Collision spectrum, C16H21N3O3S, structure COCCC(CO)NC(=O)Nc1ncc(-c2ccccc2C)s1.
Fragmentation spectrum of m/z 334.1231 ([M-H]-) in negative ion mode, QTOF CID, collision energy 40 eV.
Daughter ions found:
m/z, интенсивность, отнесение
155.061, 170, 
162.037, 79, C9H8NS-
189.049, 999, C10H9N2S-
Collision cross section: 187.5
